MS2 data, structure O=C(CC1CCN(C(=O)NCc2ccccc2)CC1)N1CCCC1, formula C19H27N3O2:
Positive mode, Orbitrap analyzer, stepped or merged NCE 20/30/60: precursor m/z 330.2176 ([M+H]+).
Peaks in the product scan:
55.0540;24.9 [C4H7+] / 70.0648;4.0 [C4H8N+]
72.0805;14.4 [C4H10N+] / 82.0648;13.6 [C5H8N+]
91.0540;6.6 [C7H7+] / 98.0598;53.0 [C5H8NO+]
126.0911;12.6 [C7H12NO+] / 180.1384;11.3 [C11H18NO+]
195.1493;2.4 [C11H19N2O+] / 197.1648;14.2 [C11H21N2O+]
223.1443;100.0 [C12H19N2O2+] / 330.2179;11.1 [C19H28N3O2+]
